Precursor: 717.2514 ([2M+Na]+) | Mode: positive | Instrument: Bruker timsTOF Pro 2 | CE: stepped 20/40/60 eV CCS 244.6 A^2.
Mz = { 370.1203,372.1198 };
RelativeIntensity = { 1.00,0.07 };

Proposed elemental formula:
C17H21N3O3S
